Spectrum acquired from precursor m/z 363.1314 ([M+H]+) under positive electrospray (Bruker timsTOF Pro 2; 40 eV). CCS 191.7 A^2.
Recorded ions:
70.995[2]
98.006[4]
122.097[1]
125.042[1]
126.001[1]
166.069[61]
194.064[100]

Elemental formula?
C17H22N4OS2
Title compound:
1-(2-cyclopentyl-4-methyl-1,3-thiazole-5-carbonyl)-4-(1,3-thiazol-2-yl)piperazine
Assigned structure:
Cc1nc(C2CCCC2)sc1C(=O)N1CCN(c2nccs2)CC1
